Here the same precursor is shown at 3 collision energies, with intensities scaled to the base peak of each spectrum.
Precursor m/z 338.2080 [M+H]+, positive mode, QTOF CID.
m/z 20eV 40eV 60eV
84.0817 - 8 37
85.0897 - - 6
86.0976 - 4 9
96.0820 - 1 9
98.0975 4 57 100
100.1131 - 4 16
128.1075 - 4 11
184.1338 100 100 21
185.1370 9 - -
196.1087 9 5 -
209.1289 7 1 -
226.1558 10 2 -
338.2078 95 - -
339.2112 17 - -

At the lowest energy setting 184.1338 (C10H18NO2+) is the base peak; at the highest, 98.0975 (C6H12N+) is.
{"formula": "C17H27N3O4", "smiles": "CC1(C)CN(Cc2noc(C3CCOCC3)n2)CC2(CCOC2)O1"}
